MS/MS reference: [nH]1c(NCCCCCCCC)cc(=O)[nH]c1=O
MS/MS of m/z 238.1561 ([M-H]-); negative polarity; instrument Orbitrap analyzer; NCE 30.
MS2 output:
[
41.998 ... 100 <CNO->,
126.030 ... 14 <C4H4N3O2->,
153.139 ... 11,
195.149 ... 9,
238.155 ... 92 <C12H20N3O2->
]
